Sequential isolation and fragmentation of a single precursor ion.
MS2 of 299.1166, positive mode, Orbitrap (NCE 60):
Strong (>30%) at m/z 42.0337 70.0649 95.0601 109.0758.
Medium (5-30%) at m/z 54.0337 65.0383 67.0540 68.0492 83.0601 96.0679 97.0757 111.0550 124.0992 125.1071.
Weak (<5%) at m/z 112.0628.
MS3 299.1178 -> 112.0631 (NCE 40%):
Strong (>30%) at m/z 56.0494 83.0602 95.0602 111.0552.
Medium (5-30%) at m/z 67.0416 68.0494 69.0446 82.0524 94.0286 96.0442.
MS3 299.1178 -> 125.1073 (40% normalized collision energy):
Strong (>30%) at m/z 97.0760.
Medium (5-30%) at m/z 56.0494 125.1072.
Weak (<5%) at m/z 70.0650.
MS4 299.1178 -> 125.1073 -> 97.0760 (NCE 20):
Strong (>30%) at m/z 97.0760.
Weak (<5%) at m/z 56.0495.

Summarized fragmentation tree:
C12H19N4O3S+ -(C7H11N2O2S)-> C5H8N2O+
C12H19N4O3S+ -(C5H6N2O3S)-> C7H13N2+ -(C2H4)-> C5H9N2+
- Adduct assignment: [M+H]+
- Formula: C12H18N4O3S
- 2D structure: CCn1nc(C)c(S(=O)(=O)NCCc2cnoc2)c1C
